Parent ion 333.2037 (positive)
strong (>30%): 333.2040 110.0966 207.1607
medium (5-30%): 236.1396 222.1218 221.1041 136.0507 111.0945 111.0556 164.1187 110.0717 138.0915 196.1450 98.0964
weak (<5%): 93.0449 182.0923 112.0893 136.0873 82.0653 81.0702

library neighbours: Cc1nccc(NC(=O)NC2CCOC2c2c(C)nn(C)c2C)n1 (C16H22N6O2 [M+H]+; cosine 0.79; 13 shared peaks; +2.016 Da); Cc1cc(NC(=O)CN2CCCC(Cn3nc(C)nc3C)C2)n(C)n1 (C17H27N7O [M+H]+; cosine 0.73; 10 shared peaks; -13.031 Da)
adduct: [M+H]+
formula: C16H24N6O2
fragments: 236.1396 C12H18N3O2+; 207.1607 C11H19N4+; 136.0507 C6H6N3O+; 111.0556 C5H7N2O+; 110.0966 C7H12N+
rdbe: 8
groups: amide; tertiary amine; piperidine
smiles: Cc1nc(C)n(CC2CCCN(CC(=O)Nc3cc(C)on3)C2)n1
instrument: Bruker timsTOF Pro 2
collision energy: stepped 20/40/60 eV
ccs: 180.1
